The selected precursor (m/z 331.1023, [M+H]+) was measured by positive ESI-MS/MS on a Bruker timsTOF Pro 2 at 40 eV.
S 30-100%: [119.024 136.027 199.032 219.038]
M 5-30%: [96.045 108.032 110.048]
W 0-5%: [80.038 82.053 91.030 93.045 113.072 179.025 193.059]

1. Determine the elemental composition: C13H13F3N4O3
2. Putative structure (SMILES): Cc1cc(CNC(=O)Nc2ccc(OCC(F)(F)F)nc2)on1
